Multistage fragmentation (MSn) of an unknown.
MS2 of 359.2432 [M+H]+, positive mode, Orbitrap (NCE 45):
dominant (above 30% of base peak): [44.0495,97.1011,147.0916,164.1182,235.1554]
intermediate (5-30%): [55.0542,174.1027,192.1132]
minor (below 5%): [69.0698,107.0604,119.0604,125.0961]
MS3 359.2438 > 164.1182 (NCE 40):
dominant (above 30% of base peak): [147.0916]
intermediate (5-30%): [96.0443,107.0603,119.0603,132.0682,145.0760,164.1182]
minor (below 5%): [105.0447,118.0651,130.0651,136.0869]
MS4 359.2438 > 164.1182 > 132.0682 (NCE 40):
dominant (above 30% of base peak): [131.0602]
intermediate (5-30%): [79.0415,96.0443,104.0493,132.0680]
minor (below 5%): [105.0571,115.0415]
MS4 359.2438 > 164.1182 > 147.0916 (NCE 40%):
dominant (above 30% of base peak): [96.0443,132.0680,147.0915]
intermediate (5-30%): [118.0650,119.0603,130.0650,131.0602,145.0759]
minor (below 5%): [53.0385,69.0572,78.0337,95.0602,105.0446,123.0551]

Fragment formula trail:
C20H31N4O2+ -(C11H17NO2)-> C9H14N3+ -(CH6N)-> C8H8N2+
C20H31N4O2+ -(C11H17NO2)-> C9H14N3+ -(H3N)-> C9H11N2+
{"formula": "C20H30N4O2", "smiles": "CC(NC(=O)CC1CCCCC1)C(=O)NC1CCN(c2ccccn2)C1"}
